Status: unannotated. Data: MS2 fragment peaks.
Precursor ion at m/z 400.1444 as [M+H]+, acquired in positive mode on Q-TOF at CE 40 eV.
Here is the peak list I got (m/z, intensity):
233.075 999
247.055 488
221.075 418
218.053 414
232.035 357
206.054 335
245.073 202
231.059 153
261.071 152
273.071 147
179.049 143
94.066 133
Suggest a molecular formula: C19H21N5O3S. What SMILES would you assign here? COc1ccc(C)cc1-c1csc(NC(=O)c2cn(CC3(C)COC3)nn2)n1.
